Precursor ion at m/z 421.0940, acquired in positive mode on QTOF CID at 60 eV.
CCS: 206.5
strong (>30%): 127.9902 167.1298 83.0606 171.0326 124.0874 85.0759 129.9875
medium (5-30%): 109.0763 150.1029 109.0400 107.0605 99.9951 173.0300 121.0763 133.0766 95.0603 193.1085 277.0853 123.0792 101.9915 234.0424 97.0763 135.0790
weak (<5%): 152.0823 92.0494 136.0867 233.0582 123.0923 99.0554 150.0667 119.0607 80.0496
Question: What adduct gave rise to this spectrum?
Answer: [M+H]+
Question: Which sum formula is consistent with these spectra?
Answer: C18H18Cl2N6O2
Question: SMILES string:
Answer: Cn1cc(C2CN(C(=O)c3cc(Cl)c[nH]3)CCN2C(=O)c2cc(Cl)c[nH]2)cn1
Question: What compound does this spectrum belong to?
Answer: 1,4-bis(4-chloro-1H-pyrrole-2-carbonyl)-2-(1-methyl-1H-pyrazol-4-yl)piperazine
